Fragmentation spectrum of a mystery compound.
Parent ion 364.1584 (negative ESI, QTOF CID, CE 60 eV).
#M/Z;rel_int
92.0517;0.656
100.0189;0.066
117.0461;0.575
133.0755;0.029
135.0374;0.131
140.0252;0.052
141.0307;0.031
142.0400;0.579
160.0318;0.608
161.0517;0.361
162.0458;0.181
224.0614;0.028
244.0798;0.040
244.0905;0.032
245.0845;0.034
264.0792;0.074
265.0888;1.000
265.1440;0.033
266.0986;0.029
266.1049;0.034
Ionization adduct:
[M-H]-
Parent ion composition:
C20H19FN5O-
What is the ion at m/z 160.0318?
C8H3FN3-
From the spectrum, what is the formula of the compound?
C20H20FN5O
Equivalents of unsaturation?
13
Substructures:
aniline nitrogen; urea; benzene ring; pyrimidine; aryl fluoride
Structure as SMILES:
CC(Nc1ncnc2c(F)cccc12)c1ccc(NC(=O)NC2CC2)cc1
